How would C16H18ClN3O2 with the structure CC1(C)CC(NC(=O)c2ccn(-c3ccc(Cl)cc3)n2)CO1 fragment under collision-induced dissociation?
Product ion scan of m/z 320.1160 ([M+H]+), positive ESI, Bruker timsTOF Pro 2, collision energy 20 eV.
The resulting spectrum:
ProductMz;I
81.070;0.057
205.017;1.000
222.043;0.850
246.044;0.118
264.054;0.810
302.107;0.141
320.117;0.329
